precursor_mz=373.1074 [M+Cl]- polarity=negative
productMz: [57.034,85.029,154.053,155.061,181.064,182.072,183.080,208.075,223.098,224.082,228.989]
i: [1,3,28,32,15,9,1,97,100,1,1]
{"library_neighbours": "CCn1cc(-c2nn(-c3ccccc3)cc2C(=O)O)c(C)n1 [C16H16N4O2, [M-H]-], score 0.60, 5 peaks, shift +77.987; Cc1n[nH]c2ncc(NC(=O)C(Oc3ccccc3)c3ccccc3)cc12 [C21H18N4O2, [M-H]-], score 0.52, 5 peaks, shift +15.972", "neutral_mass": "338.1379", "candidate_formulas": "C18H18N4O3 (+0.3 ppm), C10H20ClFN8O2 (-0.5 ppm), C10H19F5N4O3 (+0.8 ppm), C12H19N8O2P (+3.4 ppm), C13H18F4N4O2 (+4.2 ppm); 28 CHNOPSFCl formulas within 5 ppm", "formula": "C18H18N4O3", "precursor_ion": "C18H18ClN4O3-", "fragments": "223.098 C13H11N4-, 85.029 C4H5O2-", "smiles": "Cc1nn(-c2ccccc2)c2ncc(NC(=O)C3(O)CCOC3)cc12", "instrument": "Orbitrap ID-X", "collision_energy": "60% (normalized)"}
